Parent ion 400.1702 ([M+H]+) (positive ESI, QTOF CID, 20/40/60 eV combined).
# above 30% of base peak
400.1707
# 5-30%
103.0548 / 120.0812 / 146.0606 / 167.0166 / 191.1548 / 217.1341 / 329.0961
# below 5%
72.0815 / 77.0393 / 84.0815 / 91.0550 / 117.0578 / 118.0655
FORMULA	C21H25N3O3S
SMILES	CCN1CCN(c2ccc(C(=O)NC3CS(=O)(=O)c4ccccc43)cc2)CC1
